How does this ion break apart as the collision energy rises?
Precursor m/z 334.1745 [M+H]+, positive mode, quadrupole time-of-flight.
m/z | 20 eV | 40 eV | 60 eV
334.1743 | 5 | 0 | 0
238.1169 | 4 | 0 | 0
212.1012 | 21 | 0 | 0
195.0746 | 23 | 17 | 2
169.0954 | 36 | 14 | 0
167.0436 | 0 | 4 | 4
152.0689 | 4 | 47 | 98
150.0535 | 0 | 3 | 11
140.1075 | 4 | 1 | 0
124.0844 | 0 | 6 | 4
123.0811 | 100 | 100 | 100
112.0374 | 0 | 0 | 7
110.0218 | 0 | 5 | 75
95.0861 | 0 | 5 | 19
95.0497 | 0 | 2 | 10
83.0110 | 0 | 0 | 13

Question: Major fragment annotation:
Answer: 212.1012 C7H13F3N3O+; 195.0746 C7H10F3N2O+; 169.0954 C6H12F3N2+; 152.0689 C6H9F3N+; 150.0535 C6H7F3N+; 110.0218 C3H3F3N+; 95.0861 C7H11+; 83.0110 C2H2F3+
Question: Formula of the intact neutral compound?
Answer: C15H22F3N3O2
Question: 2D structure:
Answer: C1C(NC(=O)NC(C)c2cc(C)oc2C)CCN1CC(F)(F)F
